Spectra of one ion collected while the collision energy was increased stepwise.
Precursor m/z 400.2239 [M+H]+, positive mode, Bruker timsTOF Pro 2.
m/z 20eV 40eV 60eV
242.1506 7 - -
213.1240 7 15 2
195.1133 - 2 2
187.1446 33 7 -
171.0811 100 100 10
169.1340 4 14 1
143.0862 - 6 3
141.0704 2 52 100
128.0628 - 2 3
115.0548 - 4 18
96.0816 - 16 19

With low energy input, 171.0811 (C12H11O+) is the prominent product ion; with high energy input, 141.0704 (C11H9+) is.
FRAGMENTS: 213.1240 C10H17N2O3+, 187.1446 C9H19N2O2+, 171.0811 C12H11O+, 169.1340 C9H17N2O+, 141.0704 C11H9+, 115.0548 C9H7+, 96.0816 C6H10N+
FORMULA: C22H29N3O4
SMILES: c1cc2ccccc2c(CNC(=O)N2CCCC(O)(CC(=O)N(C)C)C2)c1OC
